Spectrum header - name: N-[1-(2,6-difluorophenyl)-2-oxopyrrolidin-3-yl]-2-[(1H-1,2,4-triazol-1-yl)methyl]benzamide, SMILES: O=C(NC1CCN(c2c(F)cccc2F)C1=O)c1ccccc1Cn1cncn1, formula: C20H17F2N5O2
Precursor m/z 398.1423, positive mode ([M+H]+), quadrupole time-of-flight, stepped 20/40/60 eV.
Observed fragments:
big peaks, 30-100% | 142.047 160.077 186.067 329.111 398.143
mid-size peaks, 5-30% | 133.066 140.031 159.056
CCS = 185.8
